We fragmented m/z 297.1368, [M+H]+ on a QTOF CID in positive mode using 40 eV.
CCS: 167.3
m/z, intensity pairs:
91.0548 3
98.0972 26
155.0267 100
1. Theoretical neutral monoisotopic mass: 296.1292
2. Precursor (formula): C15H22ClN2O2+
3. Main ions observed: 155.0267 C8H8ClO+; 98.0972 C6H12N+; 91.0548 C7H7+
4. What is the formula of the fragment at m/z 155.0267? C8H8ClO+
5. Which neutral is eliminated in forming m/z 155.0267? C7H14N2O
6. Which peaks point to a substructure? 91.0548 = benzyl/tropylium
7. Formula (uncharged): C15H21ClN2O2
8. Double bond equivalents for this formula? 6
9. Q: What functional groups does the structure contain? amide; methoxy; primary amine; benzene ring; piperidine; aryl chloride
10. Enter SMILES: COc1ccc(CC(=O)N2CCC(N)CC2C)c(Cl)c1
